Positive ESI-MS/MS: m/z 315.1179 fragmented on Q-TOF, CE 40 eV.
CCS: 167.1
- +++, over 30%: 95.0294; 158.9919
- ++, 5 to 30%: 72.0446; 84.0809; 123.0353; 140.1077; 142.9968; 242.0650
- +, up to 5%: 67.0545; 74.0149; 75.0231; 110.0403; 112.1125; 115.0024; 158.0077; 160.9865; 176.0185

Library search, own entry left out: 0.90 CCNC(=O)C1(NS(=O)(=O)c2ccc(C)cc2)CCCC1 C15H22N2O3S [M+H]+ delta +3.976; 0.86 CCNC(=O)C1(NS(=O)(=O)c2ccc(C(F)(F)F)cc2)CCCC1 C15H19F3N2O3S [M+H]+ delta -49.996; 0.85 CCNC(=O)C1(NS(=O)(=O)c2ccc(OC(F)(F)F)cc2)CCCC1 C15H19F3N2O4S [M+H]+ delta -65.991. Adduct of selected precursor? [M+H]+. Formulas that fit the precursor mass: C14H19FN2O3S (+1.9 ppm), C11H24Cl2N4S (+2.4 ppm), C9H20ClFN6OS (+4.6 ppm), C8H20Cl2N8O (-9.8 ppm); 51 CHNOPSFCl formulas within 10 ppm. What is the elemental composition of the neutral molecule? C14H19FN2O3S. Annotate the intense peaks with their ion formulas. 242.0650 C11H13FNO2S+, 158.9919 C6H4FO2S+, 140.1077 C8H14NO+, 95.0294 C6H4F+, 84.0809 C5H10N+. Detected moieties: amide; sulfonamide; benzene ring; aryl fluoride. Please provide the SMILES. c1cc(S(=O)(=O)NC2(C(=O)NCC)CCCC2)ccc1F.
